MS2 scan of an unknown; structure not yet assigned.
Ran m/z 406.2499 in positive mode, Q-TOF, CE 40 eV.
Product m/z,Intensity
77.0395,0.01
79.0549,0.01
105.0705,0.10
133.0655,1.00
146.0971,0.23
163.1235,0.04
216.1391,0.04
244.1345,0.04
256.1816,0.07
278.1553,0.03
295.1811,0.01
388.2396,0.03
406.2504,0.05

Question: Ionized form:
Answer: [M+H]+
Question: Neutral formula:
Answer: C25H31N3O2
Question: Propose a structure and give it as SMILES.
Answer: Cc1cc(C)cc(C(=O)N2CCCC(C(=O)NCc3ccc4c(n3)CCCC4)C2)c1
